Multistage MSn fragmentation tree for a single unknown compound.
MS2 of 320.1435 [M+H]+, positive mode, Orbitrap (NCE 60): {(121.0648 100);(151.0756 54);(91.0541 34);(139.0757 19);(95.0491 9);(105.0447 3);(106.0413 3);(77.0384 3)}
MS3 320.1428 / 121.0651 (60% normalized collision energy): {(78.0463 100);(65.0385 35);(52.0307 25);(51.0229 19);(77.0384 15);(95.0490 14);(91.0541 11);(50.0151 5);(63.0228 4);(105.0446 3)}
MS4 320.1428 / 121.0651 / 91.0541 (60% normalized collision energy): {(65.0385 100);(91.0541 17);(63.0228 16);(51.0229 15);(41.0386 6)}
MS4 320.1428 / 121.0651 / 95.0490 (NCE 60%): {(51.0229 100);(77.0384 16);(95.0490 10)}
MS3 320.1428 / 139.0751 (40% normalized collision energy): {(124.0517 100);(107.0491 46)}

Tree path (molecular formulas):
C16H22N3O2S+, minus C8H13N3OS gives C8H9O+, minus CH2O gives C7H7+
C16H22N3O2S+, minus C8H13N3OS gives C8H9O+, minus C2H2 gives C6H7O+
C16H22N3O2S+, minus C8H11N3S gives C8H11O2+
formula: C16H21N3O2S
smiles: COc1ccc(CNCCCSc2ncccn2)c(OC)c1
